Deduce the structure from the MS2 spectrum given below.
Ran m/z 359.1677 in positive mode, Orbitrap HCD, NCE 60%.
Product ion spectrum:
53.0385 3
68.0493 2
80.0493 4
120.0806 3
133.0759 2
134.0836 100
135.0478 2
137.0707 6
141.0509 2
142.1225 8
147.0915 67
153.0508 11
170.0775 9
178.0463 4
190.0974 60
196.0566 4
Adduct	[M+H]+
Precursor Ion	C19H21F2N4O+
Fragments	196.0566 C10H8F2NO+, 190.0974 C10H12N3O+, 178.0463 C10H6F2N+, 170.0775 C9H10F2N+, 153.0508 C9H7F2+, 147.0915 C9H11N2+, 134.0836 C8H10N2+
Formula	C19H20F2N4O
Groups	urea, benzene ring, pyrimidine, aryl fluoride
Smiles	O=C(NCCc1cnc(C2CC2)nc1)N1CCc2c(F)ccc(F)c2C1
